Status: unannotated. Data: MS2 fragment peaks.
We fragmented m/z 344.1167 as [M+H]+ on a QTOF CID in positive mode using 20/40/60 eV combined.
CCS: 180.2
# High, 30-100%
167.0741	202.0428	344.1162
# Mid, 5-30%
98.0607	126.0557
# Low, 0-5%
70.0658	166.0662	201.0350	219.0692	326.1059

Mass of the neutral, [M+H]+ basis: 344.1167 - 1.0073 = 343.1094 Da
Mass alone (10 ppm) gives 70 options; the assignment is C18H18ClN3O2, error +1.9 ppm, RDBE 11.
Product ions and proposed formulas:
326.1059 C18H17ClN3O+, loss of water (H2O)
202.0428 C12H9ClN+, loss of C6H10N2O2
167.0741 C12H9N+, loss of C6H10ClN2O2
126.0557 C6H8NO2+, loss of C12H11ClN2
98.0607 C5H8NO+, loss of C13H11ClN2O
The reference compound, O=C(CN1CCCC1=O)NC(c1cccc(Cl)c1)c1ccccn1, has the formula C18H18ClN3O2.
WARNING: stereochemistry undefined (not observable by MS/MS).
